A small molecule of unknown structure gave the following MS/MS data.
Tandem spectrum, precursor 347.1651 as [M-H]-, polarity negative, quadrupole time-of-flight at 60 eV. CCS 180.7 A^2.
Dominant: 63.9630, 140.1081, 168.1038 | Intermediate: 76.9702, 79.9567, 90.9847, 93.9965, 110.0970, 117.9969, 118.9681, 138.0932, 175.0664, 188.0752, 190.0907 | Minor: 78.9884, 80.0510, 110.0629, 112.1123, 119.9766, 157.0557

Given [M-H]-, one obtains M = 347.1651 + 1.0073 = 348.1724 Da.
Note: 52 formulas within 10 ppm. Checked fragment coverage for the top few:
C15H28N2O5S +1.4 ppm, 99%
C17H25N4O2P +2.5 ppm, 62%
C13H25FN6O2S -5.7 ppm, 95%
C14H29N4O2PS -7.2 ppm, 95%
The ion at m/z 118.9681 discriminates the candidates: C15H28N2O5S gives C2HNO3S-, while C13H25FN6O2S offers no subformula.
Assigned: C15H28N2O5S; ppm error +1.4; rings + double bonds 3.
Interpreting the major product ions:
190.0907 C8H16NO2S-, loss of C7H11NO3
175.0664 C7H13NO2S-, loss of C8H14NO3
140.1081 C8H14NO-, loss of C7H13NO4S
138.0932 C8H12NO-, loss of C7H15NO4S
110.0970 C7H12N-, loss of C8H15NO5S
93.9965 CH4NO2S-, loss of C14H23NO3
63.9630 O2S-, loss of C15H27N2O3
The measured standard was 2-[(2S,4R)-2-(hydroxymethyl)-4-methoxypyrrolidin-1-yl]-N-(4-methylcyclohexyl)-2-oxoethane-1-sulfonamide (C15H28N2O5S), SMILES COC1CC(CO)N(C(=O)CS(=O)(=O)NC2CCC(C)CC2)C1.
